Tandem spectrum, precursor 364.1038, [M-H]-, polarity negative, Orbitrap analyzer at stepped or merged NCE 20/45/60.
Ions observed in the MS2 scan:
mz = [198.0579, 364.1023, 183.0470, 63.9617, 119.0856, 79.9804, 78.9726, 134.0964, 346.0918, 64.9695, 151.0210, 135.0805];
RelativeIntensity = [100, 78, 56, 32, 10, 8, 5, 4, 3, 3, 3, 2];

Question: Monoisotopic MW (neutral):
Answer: 365.1119
Question: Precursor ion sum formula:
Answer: C18H22NO3S2-
Question: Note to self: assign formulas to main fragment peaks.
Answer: 198.0579 C9H12NO2S-; 183.0470 C9H11O2S-; 119.0856 C9H11-; 79.9804 H2NO2S-; 63.9617 O2S-
Question: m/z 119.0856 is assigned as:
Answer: C9H11-
Question: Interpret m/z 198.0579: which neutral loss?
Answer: C9H10OS
Question: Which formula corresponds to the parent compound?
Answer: C18H23NO3S2
Question: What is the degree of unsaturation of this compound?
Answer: 8
Question: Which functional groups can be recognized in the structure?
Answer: alcohol; sulfonamide; benzene ring; thiophene
Question: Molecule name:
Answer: N-[(4-hydroxy-4,5,6,7-tetrahydro-1-benzothiophen-4-yl)methyl]-2,4,5-trimethylbenzene-1-sulfonamide
Question: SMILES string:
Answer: Cc1cc(C)c(S(=O)(=O)NCC2(O)CCCc3sccc32)cc1C
